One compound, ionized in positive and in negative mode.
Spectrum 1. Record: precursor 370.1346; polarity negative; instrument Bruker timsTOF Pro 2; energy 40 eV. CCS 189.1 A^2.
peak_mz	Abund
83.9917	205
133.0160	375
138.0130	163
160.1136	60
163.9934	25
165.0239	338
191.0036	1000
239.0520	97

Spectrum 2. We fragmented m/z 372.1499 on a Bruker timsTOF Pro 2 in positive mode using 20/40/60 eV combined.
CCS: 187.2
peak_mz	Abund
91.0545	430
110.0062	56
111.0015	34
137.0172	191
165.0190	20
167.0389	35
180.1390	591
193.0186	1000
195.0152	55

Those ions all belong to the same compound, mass 371.1419 from 370.1346 as [M-H]-; 371.1426 from 372.1499 as [M+H]+.
formula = C18H21N5O2S
fragments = from the [M-H]- precursor, 191.0036 C7H3N4OS-; 165.0239 C6H5N4S-; 160.1136 C11H14N-; 83.9917 C3H2NS-
smiles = c1ccc(CN(CC(O)CC)C(=O)Nc2c[nH]nc2-c2nccs2)cc1
